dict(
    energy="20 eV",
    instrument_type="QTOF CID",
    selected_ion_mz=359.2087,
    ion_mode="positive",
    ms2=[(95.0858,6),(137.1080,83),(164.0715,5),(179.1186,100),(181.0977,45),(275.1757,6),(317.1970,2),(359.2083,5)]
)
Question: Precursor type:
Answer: [M+H]+
Question: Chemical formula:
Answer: C19H26N4O3
Question: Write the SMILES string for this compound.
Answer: Cc1nc(C2(NC(=O)c3noc4c3CCCCC4)CCCCCC2)no1
Question: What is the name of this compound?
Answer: N-[1-(5-methyl-1,2,4-oxadiazol-3-yl)cycloheptyl]-4H,5H,6H,7H,8H-cyclohepta[d][1,2]oxazole-3-carboxamide
